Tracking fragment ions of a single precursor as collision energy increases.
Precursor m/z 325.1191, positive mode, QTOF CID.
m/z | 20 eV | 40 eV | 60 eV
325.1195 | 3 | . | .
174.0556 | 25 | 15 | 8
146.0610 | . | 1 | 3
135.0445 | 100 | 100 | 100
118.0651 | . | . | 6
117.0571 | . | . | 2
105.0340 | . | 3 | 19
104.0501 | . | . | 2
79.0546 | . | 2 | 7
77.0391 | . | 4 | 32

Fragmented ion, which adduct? [M+H]+. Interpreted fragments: 174.0556 C10H8NO2+; 135.0445 C8H7O2+; 105.0340 C7H5O+; 77.0391 C6H5+. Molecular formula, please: C18H16N2O4. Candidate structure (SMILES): O=C1CCc2cc(C(=O)NCc3ccc4c(c3)OCO4)ccc2N1.
